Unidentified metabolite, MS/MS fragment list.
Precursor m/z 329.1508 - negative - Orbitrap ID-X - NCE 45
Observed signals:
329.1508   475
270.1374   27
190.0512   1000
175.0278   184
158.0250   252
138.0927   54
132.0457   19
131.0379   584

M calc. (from [M-H]-): 329.1508 + 1.0073 = 330.1581 Da
Formula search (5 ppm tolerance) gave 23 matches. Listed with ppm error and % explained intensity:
C9H24FN6O4P 0.0 ppm, 87%
C18H22N2O4 +0.4 ppm, 100%
C12H23N6O3P +3.5 ppm, 88%
Top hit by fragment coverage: C18H22N2O4 [+0.4 ppm, RDBE 9]
Fragment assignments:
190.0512 C10H8NO3-, loss of C8H13NO
175.0278 C9H5NO3-, loss of C9H16NO
158.0250 C9H4NO2-, loss of C9H17NO2
138.0927 C8H12NO-, loss of C10H9NO3
131.0379 C8H5NO-, loss of C10H16NO3
Here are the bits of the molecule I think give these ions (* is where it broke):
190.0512 *Nc1ccc2oc(C(=O)OC)cc2c1
175.0278 *Nc1ccc2oc(C(=O)O*)cc2c1
138.0927 *C(=O)CCC1CCNCC1
131.0379 *Nc1ccc2oc(*)cc2c1
Compound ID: methyl 5-[3-(piperidin-4-yl)propanamido]-1-benzofuran-2-carboxylate; molecular formula C18H22N2O4; SMILES COC(=O)c1cc2cc(NC(=O)CCC3CCNCC3)ccc2o1
